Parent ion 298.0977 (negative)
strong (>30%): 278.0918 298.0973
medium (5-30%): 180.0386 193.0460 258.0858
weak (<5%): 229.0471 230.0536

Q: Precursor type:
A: [M-H]-
Q: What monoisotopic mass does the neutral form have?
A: 299.1046
Q: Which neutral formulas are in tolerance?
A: C14H13F4N3 (+1.4 ppm), C8H18FN5O4S (-4.6 ppm), C7H16F2N7O2P (-7.2 ppm), C9H14FN9S (-9.1 ppm), C11H17F4N3S (-9.9 ppm); 33 CHNOPSFCl formulas within 10 ppm
Q: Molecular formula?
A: C14H13F4N3
Q: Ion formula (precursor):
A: C14H12F4N3-
Q: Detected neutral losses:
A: FH (hydrogen fluoride) to 278.0918
Q: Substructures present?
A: benzene ring, aryl fluoride
Q: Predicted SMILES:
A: Fc1cc2ncc(NCC3CCCC3(F)F)nc2cc1F
Q: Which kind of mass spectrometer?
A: Bruker timsTOF Pro 2
Q: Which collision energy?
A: 20 eV
Q: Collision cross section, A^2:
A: 162.0
